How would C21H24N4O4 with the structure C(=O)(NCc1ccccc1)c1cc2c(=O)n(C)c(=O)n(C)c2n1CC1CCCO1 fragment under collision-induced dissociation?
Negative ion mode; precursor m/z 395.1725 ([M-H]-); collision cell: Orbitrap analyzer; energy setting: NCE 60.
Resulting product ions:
178.0626=100
177.0546=90
204.0782=77
273.1000=53
163.0391=35
